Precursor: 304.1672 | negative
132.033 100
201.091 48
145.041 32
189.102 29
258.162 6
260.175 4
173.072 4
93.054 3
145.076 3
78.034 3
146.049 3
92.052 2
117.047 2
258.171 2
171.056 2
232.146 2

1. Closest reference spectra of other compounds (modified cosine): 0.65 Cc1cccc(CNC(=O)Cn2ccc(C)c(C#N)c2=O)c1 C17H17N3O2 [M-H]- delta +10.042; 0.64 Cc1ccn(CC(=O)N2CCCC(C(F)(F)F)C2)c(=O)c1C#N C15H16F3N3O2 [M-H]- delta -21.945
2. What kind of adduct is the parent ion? [M-H]-
3. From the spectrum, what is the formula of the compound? C16H23N3O3
4. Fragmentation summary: 260.175 C15H22N3O-, 258.162 C15H20N3O-, 189.102 C11H13N2O-, 145.041 C8H5N2O-, 132.033 C7H4N2O-
5. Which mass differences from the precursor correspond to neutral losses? CO2 (carbon dioxide) to 260.175; CH2O2 (formic acid (or H2O + CO)) to 258.162
6. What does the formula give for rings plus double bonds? 7
7. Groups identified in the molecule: carboxylic acid; amide; pyridine; pyrrolidine
8. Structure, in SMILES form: C(=O)(O)C(CC(C)C)NC(=O)c1cccnc1N1CCCC1
9. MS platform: Bruker timsTOF Pro 2
10. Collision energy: 40 eV
11. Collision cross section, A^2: 178.1
